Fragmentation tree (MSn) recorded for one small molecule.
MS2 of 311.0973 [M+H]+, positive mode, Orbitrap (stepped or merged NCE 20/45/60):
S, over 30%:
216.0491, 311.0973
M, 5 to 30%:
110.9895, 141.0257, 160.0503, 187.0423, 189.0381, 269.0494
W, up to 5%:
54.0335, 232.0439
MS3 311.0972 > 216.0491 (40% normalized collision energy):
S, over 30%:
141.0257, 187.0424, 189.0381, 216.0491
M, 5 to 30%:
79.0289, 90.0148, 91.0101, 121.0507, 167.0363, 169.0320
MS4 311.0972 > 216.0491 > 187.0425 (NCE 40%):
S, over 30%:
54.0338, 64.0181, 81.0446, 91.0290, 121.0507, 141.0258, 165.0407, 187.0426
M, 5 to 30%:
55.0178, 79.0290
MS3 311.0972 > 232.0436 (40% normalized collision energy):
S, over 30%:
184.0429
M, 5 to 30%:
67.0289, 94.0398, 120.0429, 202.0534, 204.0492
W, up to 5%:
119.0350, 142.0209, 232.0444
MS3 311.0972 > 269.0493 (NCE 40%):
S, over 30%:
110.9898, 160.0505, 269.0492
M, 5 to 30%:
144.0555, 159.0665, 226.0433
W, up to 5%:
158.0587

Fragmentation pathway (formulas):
C11H10F3N8+ -(C4H5N3)-> C7H5F3N5+
C11H10F3N8+ -(C3H6)-> C8H4F3N8+
Composition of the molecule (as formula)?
C11H9F3N8
Best-matching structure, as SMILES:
n1nc2ccc(N3CC(n4nccn4)C3)nn2c1C(F)(F)F
